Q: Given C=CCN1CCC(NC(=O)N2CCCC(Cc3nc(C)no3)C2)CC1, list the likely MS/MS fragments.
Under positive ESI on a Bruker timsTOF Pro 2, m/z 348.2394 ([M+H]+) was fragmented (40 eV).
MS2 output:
m/z (Th) | 167.118 | 124.113 | 125.071 | 182.129 | 208.109 | 122.097 | 96.082 | 82.066 | 139.087 | 126.092
RA | 100 | 43 | 23 | 9 | 7 | 5 | 5 | 4 | 3 | 3
